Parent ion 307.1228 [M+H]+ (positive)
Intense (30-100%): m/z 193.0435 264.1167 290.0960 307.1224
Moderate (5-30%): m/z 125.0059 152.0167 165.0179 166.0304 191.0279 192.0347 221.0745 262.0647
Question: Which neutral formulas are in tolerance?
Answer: C15H24Cl2O2 (+0.6 ppm), C14H18N4O2S (+1.6 ppm), C8H20F2N4O4S (-5.9 ppm), C21H19Cl (-6.5 ppm), C15H19N2O3P (+7.2 ppm); 42 CHNOPSFCl formulas within 10 ppm
Question: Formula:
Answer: C14H18N4O2S
Question: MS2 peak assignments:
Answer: 290.0960 C14H16N3O2S+, 264.1167 C13H18N3OS+, 262.0647 C12H12N3O2S+, 221.0745 C11H13N2OS+, 193.0435 C9H9N2OS+, 192.0347 C9H8N2OS+, 191.0279 C9H7N2OS+, 152.0167 C7H6NOS+
Question: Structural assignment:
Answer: CCOc1ccc2nc(N3CCN(C(N)=O)CC3)sc2c1
Question: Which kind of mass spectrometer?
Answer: Bruker timsTOF Pro 2
Question: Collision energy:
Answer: 20/40/60 eV combined
Question: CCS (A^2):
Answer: 173.1
